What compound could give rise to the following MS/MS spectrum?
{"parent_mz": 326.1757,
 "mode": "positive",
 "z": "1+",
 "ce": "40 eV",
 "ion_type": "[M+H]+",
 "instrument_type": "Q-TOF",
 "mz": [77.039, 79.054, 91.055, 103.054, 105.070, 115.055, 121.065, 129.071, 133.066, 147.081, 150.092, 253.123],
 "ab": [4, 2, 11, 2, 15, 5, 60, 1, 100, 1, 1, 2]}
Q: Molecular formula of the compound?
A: C20H23NO3
Q: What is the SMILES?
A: COc1cccc(CN(C)C(=O)CC2OCCc3ccccc32)c1
